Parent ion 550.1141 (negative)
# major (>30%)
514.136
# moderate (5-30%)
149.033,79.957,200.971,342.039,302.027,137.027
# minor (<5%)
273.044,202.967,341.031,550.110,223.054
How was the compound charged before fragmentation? [M+Cl]-
Mass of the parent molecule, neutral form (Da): 515.1450
Possible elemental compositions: C19H32ClF5NO3PS (-0.4 ppm), C21H24F3N5O5S (-0.6 ppm), C26H21N5O7 (+1.2 ppm), C20H28ClFN7O2PS (+2.3 ppm); 222 CHNOPSFCl formulas within 5 ppm
What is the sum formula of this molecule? C21H24F3N5O5S
Propose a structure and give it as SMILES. Cc1[nH]nc(C(F)(F)F)c1Cc1sc2c(c1C(=O)N1CC(C)(O)CO1)c(=O)n(C)c(=O)n2C(C)C
Which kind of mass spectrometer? Orbitrap ID-X
Energy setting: NCE 15/20/60 merged
